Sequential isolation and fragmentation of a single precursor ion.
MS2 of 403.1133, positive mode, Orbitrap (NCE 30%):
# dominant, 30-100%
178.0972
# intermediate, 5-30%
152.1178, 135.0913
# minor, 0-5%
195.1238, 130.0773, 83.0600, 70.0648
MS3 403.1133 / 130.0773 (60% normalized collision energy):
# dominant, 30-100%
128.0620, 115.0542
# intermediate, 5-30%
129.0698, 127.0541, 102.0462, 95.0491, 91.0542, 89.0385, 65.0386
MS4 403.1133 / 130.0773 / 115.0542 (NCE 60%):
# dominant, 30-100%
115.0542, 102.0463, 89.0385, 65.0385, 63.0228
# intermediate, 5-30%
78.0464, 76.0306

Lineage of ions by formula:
C19H24BrN4O+, minus C9H14BrN4O gives C10H10+, minus CH3 gives C9H7+
What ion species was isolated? [M+H]+. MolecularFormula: C19H23BrN4O. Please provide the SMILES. Cc1cnn(C2CCN(C(=O)NCC3(c4cccc(Br)c4)CC3)C2)c1.
